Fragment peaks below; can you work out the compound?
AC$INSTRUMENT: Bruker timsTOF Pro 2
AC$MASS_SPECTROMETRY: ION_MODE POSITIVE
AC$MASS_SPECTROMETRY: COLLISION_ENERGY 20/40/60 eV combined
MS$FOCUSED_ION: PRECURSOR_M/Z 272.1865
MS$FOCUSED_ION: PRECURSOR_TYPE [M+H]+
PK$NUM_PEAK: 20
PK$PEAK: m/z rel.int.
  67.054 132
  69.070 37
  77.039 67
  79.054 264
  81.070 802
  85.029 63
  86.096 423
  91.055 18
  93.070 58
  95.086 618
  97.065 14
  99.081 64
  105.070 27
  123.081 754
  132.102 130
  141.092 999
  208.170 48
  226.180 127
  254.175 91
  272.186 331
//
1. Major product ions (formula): 141.092 C8H13O2+; 123.081 C8H11O+; 81.070 C6H9+
2. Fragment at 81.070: C6H9+
3. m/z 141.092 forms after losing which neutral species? C6H13NO2
4. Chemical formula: C14H25NO4
5. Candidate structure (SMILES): C(NC(=O)CCC1CCC(C)O1)(C(=O)O)C(C)(C)C
